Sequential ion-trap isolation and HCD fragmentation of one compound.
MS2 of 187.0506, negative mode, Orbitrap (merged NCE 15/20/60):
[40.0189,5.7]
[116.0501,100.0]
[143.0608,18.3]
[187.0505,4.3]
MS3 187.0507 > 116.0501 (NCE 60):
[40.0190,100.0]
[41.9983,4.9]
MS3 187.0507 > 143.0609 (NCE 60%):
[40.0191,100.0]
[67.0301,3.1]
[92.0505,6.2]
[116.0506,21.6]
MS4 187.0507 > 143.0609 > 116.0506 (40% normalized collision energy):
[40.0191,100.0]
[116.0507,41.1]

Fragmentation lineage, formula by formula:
C10H7N2O2- -(CO2)-> C9H7N2- -(CHN)-> C8H6N-
ADDUCT	[M-H]-
FORMULA	C10H8N2O2
SMILES	O=C(O)c1ccccc1-n1cccn1
NAME	2-(1H-pyrazol-1-yl)benzoic acid
